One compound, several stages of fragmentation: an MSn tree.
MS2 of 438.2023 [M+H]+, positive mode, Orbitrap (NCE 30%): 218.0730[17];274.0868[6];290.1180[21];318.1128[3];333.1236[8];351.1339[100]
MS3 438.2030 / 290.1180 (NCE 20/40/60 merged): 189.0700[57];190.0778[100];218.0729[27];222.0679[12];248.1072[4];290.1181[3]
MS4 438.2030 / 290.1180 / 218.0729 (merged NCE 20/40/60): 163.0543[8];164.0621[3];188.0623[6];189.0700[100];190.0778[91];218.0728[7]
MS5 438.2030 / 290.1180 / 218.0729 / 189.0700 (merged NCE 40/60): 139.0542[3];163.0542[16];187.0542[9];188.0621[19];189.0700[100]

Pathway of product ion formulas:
C24H28N3O5+, minus C5H12N2O3 gives C19H16NO2+, minus C3H6NO gives C16H10O+, minus CHO gives C15H9+
{"formula": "C24H27N3O5", "class": "Benzene and substituted derivatives / Benzoic acids and derivatives", "smiles": "CC(O)C(NC(=O)c1ccc(C#Cc2ccc(CN3CCOCC3)cc2)cc1)C(=O)NO"}
